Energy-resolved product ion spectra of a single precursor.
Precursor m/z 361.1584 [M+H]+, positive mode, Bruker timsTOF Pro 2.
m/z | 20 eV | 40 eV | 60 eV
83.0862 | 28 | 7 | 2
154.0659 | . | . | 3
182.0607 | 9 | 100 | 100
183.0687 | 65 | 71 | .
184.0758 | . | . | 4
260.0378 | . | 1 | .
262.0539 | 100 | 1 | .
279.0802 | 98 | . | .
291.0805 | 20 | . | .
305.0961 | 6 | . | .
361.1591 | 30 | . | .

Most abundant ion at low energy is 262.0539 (C13H12NO3S+); at high energy it is 182.0607 (C12H8NO+).
Q: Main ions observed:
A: 291.0805 C14H15N2O3S+; 279.0802 C13H15N2O3S+; 262.0539 C13H12NO3S+; 183.0687 C12H9NO+; 182.0607 C12H8NO+; 83.0862 C6H11+
Q: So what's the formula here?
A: C19H24N2O3S
Q: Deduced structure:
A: O=S(C)(=O)c1cccc(Oc2ncccc2CNC(C)C2(C)CC2)c1
Q: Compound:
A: {[2-(3-methanesulfonylphenoxy)pyridin-3-yl]methyl}[1-(1-methylcyclopropyl)ethyl]amine
